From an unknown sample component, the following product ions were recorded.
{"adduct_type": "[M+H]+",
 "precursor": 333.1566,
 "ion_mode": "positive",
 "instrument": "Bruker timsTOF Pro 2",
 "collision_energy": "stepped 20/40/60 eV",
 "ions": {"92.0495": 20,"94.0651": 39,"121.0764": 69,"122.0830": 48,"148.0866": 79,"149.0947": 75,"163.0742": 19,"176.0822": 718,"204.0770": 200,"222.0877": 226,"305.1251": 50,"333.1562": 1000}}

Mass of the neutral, [M+H]+ basis: 333.1566 - 1.0073 = 332.1493 Da
Got 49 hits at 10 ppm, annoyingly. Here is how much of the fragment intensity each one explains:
C14H25N2O5P -2.4 ppm, 95%
C16H20N4O4 +2.6 ppm, 100%
C14H22F2N4OS +3.3 ppm, 100%
C14H17FN8O -4.9 ppm, 100%
C16H20F4N2O -5.6 ppm, 95%
Result: C16H20N4O4 (+2.6 ppm, RDBE 9). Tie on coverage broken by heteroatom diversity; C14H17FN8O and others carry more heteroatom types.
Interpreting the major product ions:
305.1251 C14H17N4O4+, loss of ethylene (C2H4)
204.0770 C10H10N3O2+, loss of C6H11NO2
176.0822 C9H10N3O+, loss of C7H11NO3
148.0866 C8H10N3+, loss of C8H11NO4
94.0651 C6H8N+, loss of C10H13N3O4
Candidate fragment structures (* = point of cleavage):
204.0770 *C(=O)Cc1c(C)nc2cc(=O)[nH]n2c1C
176.0822 *Cc1c(C)nc2cc(=O)[nH]n2c1C
The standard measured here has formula C16H20N4O4 and structure Cc1nc2cc(=O)[nH]n2c(C)c1CC(=O)N(CC(=O)O)C1CCC1.
